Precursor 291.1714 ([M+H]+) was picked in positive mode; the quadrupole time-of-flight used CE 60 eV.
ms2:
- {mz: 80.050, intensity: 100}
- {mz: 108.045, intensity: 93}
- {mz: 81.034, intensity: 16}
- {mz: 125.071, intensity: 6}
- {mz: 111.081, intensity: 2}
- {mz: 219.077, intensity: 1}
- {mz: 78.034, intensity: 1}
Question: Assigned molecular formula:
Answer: C16H22N2O3
Question: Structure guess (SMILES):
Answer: CCOc1cccc(CN2C(=O)CC(CC)(CC)C2=O)n1
